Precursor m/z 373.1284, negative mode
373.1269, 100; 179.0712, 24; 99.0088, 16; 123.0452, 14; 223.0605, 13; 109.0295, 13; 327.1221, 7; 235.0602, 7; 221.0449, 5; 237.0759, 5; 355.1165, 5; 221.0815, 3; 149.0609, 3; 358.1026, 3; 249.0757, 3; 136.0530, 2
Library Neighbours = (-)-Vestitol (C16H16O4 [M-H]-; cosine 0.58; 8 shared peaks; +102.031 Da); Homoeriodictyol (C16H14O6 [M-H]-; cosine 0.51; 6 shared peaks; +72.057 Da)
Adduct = [M-H]-
Neutral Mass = 374.1366
Formula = C20H22O7
Fragments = 179.0712 C10H11O3-; 123.0452 C7H7O2-; 99.0088 C4H3O3-
Smiles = COc1cc(CC2COC(=O)C2(O)Cc2ccc(O)c(OC)c2)ccc1O
Reported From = Wikstroemia indica, Trachelospermum axillare, among others
Instrument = Orbitrap ID-X
Collision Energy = NCE 20%
